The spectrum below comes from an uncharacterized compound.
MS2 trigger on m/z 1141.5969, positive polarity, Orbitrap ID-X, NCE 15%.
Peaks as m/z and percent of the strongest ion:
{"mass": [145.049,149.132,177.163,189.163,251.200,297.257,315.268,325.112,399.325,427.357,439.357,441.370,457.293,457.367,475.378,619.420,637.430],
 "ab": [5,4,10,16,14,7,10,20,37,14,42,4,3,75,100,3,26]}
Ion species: [M+H]+. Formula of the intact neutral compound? C54H92O25. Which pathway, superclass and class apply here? Terpenoids > Triterpenoids. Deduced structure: CC(COC1OC(CO)C(O)C(O)C1O)C1CCC2(CCC3(C)C(CCC4C5(C)CCC(OC6OC(CO)C(O)C(O)C6OC6OC(CO)C(O)C(O)C6O)C(C)(COC6OC(CO)C(O)C(O)C6O)C5CCC43C)C2O)CO1. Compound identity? Hosenkoside K. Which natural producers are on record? Impatiens balsamina.
